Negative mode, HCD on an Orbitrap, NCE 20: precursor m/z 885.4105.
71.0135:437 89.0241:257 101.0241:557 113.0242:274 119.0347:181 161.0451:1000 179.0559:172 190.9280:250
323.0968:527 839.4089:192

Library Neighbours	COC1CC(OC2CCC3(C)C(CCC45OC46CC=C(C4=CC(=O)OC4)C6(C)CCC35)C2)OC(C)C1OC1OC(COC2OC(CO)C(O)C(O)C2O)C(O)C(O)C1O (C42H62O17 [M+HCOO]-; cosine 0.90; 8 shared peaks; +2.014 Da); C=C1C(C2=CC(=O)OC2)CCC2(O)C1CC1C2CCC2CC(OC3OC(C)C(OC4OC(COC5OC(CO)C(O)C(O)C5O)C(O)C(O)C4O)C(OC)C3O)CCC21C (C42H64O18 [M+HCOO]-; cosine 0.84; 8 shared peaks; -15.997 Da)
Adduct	[M+HCOO]-
Formula	C42H64O17
Fragments	839.4089 C42H63O17-, 323.0968 C12H19O10-, 161.0451 C6H9O5-, 119.0347 C4H7O4-, 113.0242 C5H5O3-, 101.0241 C4H5O3-, 89.0241 C3H5O3-, 71.0135 C3H3O2-
Diagnostic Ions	113.0242 = hexuronic-acid or hexose ring fragment
Class	Lipids and lipid-like molecules > Steroids and steroid derivatives > Steroidal glycosides
Smiles	COC1CC(OC2CCC3(C)C(=CCC4C3CCC3(C)C(C5=CC(=O)OC5)CCC43O)C2)OC(C)C1OC1OC(COC2OC(CO)C(O)C(O)C2O)C(O)C(O)C1O
